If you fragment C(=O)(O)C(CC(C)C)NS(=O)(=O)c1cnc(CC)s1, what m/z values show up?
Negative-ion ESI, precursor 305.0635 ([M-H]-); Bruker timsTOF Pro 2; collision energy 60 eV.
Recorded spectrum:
mz: [77.9659, 112.0222, 190.9957]
intensity: [999, 309, 59]
annotation: ["NO2S-", "C5H6NS-", "C5H7N2O2S2-"]
Collision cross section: 166.8
